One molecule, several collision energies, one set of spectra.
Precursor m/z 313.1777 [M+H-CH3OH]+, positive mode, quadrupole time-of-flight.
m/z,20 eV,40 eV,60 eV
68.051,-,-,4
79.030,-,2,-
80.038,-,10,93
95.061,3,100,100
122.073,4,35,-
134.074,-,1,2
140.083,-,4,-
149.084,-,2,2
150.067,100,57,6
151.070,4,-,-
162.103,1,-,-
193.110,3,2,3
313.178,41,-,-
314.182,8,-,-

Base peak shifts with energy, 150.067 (C7H8N3O+) first, then 95.061 (C5H7N2+) at the top of the ramp.
{"fragments": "150.067 C7H8N3O+, 122.073 C6H8N3+, 95.061 C5H7N2+, 80.038 C4H4N2+", "formula": "C17H24N6O2", "smiles": "Cn1cc(N2CCN(CC3CCOC3c3ccnn3C)CC2=O)cn1", "name": "1-(1-methyl-1H-pyrazol-4-yl)-4-{[(2R,3S)-2-(1-methyl-1H-pyrazol-5-yl)oxolan-3-yl]methyl}piperazin-2-one"}
